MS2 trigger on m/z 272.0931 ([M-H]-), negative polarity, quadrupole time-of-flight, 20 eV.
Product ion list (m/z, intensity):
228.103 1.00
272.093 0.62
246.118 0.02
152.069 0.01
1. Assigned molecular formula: C15H15NO4
2. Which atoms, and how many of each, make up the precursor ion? C15H14NO4-
3. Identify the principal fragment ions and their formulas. 228.103 C14H14NO2-
4. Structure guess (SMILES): O=C(O)c1ccc(N2C(=O)C3CCCCC3C2=O)cc1
5. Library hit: 4-(1,3-dioxo-octahydro-1H-isoindol-2-yl)benzoic acid
